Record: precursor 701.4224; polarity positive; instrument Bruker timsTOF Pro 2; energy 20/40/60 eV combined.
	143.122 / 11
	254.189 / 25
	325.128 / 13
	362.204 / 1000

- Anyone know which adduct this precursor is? [2M+Na]+
- Predicted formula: C17H29N3O4
- Proposed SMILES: O=C1C(NC(=O)C2(O)CCCC2)CCCN1CCN1CCOCC1
